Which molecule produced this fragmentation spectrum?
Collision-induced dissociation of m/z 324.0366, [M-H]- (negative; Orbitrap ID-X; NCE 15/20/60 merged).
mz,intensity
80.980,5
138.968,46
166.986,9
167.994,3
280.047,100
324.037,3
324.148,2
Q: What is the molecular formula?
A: C14H15NO4S2
Q: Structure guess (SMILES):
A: O=C(O)c1sc2ccsc2c1CNC(=O)C1CCCCO1
